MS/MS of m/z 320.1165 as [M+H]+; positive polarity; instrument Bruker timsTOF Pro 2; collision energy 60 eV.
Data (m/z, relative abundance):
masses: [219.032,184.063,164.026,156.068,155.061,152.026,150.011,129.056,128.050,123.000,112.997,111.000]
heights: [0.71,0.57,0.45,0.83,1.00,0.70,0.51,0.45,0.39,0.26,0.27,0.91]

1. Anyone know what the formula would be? C16H18ClN3O2
2. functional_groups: amide; benzene ring; morpholine; pyrazole; aryl chloride
3. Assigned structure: Cc1c(C(=O)N2CCOCC2C)cnn1-c1ccc(Cl)cc1
